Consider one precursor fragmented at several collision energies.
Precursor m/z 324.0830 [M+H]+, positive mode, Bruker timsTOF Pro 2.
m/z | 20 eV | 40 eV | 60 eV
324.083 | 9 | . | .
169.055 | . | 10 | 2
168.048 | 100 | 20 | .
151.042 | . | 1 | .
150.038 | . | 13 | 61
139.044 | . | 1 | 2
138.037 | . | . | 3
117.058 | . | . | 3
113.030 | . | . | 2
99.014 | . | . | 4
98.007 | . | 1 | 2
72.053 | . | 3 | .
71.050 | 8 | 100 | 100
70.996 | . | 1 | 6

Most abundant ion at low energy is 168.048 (C8H10NOS+); at high energy it is 71.050 (C4H7O+).
Write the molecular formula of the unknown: C16H18ClNO2S. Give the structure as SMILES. CCc1cc(OCc2csc(C3CCCO3)n2)ccc1Cl.
